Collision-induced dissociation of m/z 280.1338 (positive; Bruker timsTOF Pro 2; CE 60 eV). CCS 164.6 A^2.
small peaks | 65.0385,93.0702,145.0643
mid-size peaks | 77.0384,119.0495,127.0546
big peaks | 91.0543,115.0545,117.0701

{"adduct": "[M+H]+", "formula": "C18H17NO2", "fragments": "127.0546 C10H7+, 117.0701 C9H9+, 115.0545 C9H7+, 91.0543 C7H7+, 77.0384 C6H5+", "diagnostic_ions": "77.0384 = phenyl", "smiles": "c1cccc(C)c1C(=O)NCCc1cc2ccccc2o1"}
